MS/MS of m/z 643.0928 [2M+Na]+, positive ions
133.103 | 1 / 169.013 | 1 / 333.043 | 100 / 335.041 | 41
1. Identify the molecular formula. C14H12ClFN2O3
2. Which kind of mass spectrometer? Bruker timsTOF Pro 2
3. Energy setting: 20/40/60 eV combined
4. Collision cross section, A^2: 240.6
